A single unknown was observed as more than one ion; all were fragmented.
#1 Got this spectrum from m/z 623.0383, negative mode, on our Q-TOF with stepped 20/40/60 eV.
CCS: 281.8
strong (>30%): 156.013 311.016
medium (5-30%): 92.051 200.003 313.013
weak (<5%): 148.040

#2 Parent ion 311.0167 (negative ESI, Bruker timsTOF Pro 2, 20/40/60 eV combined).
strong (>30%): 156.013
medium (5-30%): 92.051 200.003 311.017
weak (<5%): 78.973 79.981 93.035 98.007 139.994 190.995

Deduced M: 312.0228 from 623.0383 as [2M-H]-; 312.0240 from 311.0167 as [M-H]-.
Chemical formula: C12H12N2O4S2. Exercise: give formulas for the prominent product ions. from the [M-H]- precursor, 200.003 C7H6NO4S-; 156.013 C6H6NO2S-; 78.973 HNO2S-. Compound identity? 4-{[(2-methyl-1,3-thiazol-5-yl)methyl]sulfamoyl}benzoic acid. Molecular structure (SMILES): Cc1ncc(CNS(=O)(=O)c2ccc(C(=O)O)cc2)s1.
